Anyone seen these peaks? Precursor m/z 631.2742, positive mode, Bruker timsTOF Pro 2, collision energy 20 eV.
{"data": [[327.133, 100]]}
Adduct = [2M+Na]+
Formula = C16H20N2O4
Fragments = 327.133 C16H20N2NaO4+
